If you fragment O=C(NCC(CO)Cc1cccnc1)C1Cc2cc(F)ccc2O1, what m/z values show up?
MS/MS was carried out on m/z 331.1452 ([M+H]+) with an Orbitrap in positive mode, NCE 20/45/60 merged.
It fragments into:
|mz|rel_int|Annotation|
|-----|-----|-----|
|92.049|0.08|C6H6N+|
|93.057|0.05|C6H7N+|
|94.065|0.23|C6H8N+|
|106.065|0.07|C7H8N+|
|109.045|0.63|C7H6F+|
|117.057|0.15|C8H7N+|
|120.081|0.11|C8H10N+|
|130.065|0.05|C9H8N+|
|132.081|0.18|C9H10N+|
|137.039|0.43|C8H6FO+|
|149.107|0.03|C9H13N2+|
|150.091|0.02|C9H12NO+|
|167.118|0.04|C9H15N2O+|
|313.135|0.03|C18H18FN2O2+|
|331.145|1.00|C18H20FN2O3+|
